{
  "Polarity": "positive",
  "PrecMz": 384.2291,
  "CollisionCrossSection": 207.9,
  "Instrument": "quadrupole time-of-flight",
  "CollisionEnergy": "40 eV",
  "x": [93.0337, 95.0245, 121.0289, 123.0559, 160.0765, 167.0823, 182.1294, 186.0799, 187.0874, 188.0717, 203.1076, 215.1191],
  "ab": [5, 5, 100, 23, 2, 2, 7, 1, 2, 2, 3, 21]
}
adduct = [M+H]+
formula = C22H29N3O3
smiles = c1(C(=O)N2CCOC(c3cnn(CC)c3)C2)ccc(OC2CCCCC2)cc1
name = 4-[4-(cyclohexyloxy)benzoyl]-2-(1-ethyl-1H-pyrazol-4-yl)morpholine
